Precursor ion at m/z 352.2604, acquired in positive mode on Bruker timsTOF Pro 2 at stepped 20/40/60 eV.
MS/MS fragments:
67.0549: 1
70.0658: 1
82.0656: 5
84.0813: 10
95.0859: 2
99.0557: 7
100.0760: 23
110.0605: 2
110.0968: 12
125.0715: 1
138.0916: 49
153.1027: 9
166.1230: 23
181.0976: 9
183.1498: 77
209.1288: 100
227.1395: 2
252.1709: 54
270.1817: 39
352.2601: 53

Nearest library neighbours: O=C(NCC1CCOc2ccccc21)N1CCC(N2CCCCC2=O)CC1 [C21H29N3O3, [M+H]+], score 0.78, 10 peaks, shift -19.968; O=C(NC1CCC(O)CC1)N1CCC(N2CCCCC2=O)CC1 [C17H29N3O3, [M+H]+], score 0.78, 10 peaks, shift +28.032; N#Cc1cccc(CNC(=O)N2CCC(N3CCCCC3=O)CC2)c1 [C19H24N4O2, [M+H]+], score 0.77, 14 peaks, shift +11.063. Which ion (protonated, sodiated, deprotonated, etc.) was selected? [M+H]+. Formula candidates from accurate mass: C19H33N3O3 (+2.7 ppm), C17H30FN7 (-4.4 ppm), C13H34N7O2P (+5.6 ppm), C12H30FN9O2 (+7.0 ppm); 17 CHNOPSFCl formulas within 10 ppm. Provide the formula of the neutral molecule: C19H33N3O3. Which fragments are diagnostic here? 84.0813 = tetrahydropyridinium (piperidine type). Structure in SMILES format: O=C(NCCOC1CCCCC1)N1CCC(N2CCCCC2=O)CC1. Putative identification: N-[2-(cyclohexyloxy)ethyl]-2-oxo-[1,4'-bipiperidine]-1'-carboxamide.
